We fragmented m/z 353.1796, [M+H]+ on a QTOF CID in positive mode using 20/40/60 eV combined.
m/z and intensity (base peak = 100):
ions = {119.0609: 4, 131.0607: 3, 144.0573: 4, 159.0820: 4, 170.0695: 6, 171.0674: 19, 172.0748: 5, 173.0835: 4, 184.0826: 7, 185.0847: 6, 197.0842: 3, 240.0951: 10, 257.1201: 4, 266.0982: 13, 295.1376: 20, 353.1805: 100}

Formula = C17H22F2N4O2
Name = 3-{[3-(2,6-dimethylmorpholin-4-yl)quinoxalin-2-yl]amino}-2,2-difluoropropan-1-ol
Smiles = CC1CN(c2nc3ccccc3nc2NCC(F)(F)CO)CC(C)O1
